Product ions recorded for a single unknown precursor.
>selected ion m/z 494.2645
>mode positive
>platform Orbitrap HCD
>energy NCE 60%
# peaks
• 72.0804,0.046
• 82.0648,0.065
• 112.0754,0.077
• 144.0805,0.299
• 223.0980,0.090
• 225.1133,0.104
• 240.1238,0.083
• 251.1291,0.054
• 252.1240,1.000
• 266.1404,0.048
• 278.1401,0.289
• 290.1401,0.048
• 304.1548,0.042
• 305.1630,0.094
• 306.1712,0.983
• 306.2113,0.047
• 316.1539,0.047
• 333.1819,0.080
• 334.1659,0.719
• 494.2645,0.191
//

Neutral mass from [M+H]+: 494.2645 - 1.0073 = 493.2572 Da.
Taking C29H31N7O from the 85 candidates at 5 ppm (-3.6 ppm error, RDBE 18).
Fragment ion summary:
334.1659 C19H20N5O+, loss of C10H12N2
333.1819 C19H21N6+, loss of C10H11NO
306.1712 C18H20N5+, loss of C11H12N2O
278.1401 C16H16N5+, loss of C13H16N2O
252.1240 C14H14N5+, loss of C15H18N2O
240.1238 C13H14N5+, loss of C16H18N2O
225.1133 C13H13N4+, loss of C16H19N3O
223.0980 C13H11N4+, loss of C16H21N3O
144.0805 C10H10N+, loss of C19H22N6O
Cleavage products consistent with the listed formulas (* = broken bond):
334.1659 *C(=O)C1CCN(c2nnc(C)c3c(C)n(-c4ccccc4)nc23)CC1
306.1712 *C1CCN(c2nnc(C)c3c(C)n(-c4ccccc4)nc23)CC1
240.1238 *N(*)c1nnc(C)c2c(C)n(-c3ccccc3)nc12
225.1133 *c1nnc(C)c2c(C)n(-c3ccccc3)nc12
Answer: 1-{3,4-DIMETHYL-2-PHENYL-2H-PYRAZOLO[3,4-D]PYRIDAZIN-7-YL}-N-[2-(1H-INDOL-3-YL)ETHYL]PIPERIDINE-4-CARBOXAMIDE; C29H31N7O; c1cccc(-n2nc3c(N4CCC(C(=O)NCCc5c[nH]c6ccccc56)CC4)nnc(C)c3c2C)c1
